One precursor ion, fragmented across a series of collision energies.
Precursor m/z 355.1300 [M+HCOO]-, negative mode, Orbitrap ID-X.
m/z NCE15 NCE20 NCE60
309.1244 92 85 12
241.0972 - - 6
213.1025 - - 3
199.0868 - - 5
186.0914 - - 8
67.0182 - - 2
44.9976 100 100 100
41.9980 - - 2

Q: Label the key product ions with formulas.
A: 309.1244 C18H17N2O3-
Q: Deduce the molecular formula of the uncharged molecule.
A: C18H18N2O3
Q: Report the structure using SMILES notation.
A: O=C(Nc1ccc2c(c1)CN(C(=O)c1ccco1)CC2)C1CC1
